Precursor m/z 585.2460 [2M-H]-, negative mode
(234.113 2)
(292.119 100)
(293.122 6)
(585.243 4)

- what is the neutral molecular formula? C15H19NO5
- Identify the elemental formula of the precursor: C30H37N2O10-
- Structure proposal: O=C(O)COc1cccc(C(=O)NCC2CCCOC2)c1
- Identity: 2-(3-{[(oxan-3-yl)methyl]carbamoyl}phenoxy)acetic acid
- Which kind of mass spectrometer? Bruker timsTOF Pro 2
- Collision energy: 20 eV
- Collision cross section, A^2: 231.4
